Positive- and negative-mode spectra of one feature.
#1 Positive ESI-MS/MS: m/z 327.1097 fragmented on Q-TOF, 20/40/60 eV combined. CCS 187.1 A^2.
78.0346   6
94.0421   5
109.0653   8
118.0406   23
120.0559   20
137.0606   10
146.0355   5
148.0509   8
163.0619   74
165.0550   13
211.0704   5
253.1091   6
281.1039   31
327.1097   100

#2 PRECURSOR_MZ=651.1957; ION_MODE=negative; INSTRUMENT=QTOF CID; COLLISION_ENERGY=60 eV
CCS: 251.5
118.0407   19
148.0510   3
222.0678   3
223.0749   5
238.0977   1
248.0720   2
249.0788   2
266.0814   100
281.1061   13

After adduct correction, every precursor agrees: 326.1024 from 327.1097 as [M+H]+; 326.1015 from 651.1957 as [2M-H]-.
1. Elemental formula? C16H14N4O4
2. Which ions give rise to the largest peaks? from the [M+H]+ precursor, 281.1039 C15H13N4O2+, 165.0550 C9H9O3+, 163.0619 C7H7N4O+, 120.0559 C6H6N3+, 118.0406 C6H4N3+
3. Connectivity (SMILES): n1cn2cc(C(=O)NC(C(=O)O)c3ccc(OC)cc3)ccc2n1
